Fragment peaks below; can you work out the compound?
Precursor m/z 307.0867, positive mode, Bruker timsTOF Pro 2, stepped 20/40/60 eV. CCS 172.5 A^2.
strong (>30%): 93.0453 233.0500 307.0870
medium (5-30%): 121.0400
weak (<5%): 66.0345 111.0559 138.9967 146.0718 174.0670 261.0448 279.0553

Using [M+H]+, the arithmetic 307.0867 - 1.0073 gives 306.0794 Da for M.
Accurate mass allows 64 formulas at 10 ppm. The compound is C13H14N4O3S (+2.5 ppm, 9 rings plus double bonds).
Observed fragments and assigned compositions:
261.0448 C11H9N4O2S+, loss of ethanol (C2H6O)
233.0500 C10H9N4OS+, loss of C3H6O2 (methyl acetate or propionic acid)
121.0400 C6H5N2O+, loss of C7H10N2O2S
93.0453 C5H5N2+, loss of C8H10N2O3S
Annotated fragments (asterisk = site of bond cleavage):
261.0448 *C(=O)Cc1csc(NC(=O)c2cnc(C)cn2)n1
233.0500 *Cc1csc(NC(=O)c2cnc(C)cn2)n1
121.0400 *C(=O)c1cnc(C)cn1
93.0453 *c1cnc(C)cn1
Candidate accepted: CCOC(=O)Cc1csc(NC(=O)c2cnc(C)cn2)n1, C13H14N4O3S.
